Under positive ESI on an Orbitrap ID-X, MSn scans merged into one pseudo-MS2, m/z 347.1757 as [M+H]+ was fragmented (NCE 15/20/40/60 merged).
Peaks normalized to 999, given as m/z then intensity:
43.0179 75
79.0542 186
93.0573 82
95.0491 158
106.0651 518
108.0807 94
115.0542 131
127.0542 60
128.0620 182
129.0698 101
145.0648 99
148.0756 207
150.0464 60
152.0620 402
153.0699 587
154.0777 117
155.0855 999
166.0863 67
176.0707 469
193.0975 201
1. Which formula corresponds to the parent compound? C22H22N2O2
2. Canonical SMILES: CC(=O)Nc1ccc(C)c(C(=O)NC(C)c2cccc3ccccc23)c1
3. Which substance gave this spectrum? PLpro inhibitor
